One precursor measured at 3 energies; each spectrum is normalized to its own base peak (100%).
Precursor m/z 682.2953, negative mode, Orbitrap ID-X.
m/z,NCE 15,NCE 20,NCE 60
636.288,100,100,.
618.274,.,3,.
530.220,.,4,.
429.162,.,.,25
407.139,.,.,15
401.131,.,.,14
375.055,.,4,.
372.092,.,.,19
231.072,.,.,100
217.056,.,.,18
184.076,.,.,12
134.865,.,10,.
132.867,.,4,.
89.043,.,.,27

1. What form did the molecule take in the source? [M+HCOO]-
2. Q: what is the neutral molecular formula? C38H43N3O4S
3. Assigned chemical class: Phenylpyridines
4. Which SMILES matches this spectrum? CCOc1ccc(-c2ccc(Cn3c(CC(C)(C)C(=O)O)c(SC(C)(C)C)c4cc(OCc5ccc(C)cn5)ccc43)cc2)cn1
5. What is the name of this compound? Fiboflapon
